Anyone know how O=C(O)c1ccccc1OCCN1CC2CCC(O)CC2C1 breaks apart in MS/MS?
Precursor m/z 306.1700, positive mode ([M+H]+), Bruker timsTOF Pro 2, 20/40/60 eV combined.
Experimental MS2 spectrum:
>30% | 168.1391 [C10H18NO+] 306.1705 [C17H24NO4+]
5-30% | 79.0546 [C6H7+] 91.0549 [C7H7+] 95.0862 [C7H11+] 150.1287 [C10H16N+] 288.1591 [C17H22NO3+]
<5% | 67.0544 [C5H7+] 77.0389 [C6H5+] 81.0702 [C6H9+] 93.0706 [C7H9+] 105.0707 [C8H9+] 107.0863 [C8H11+] 108.0821 [C7H10N+] 121.0291 [C7H5O2+]
CCS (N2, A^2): 169.2
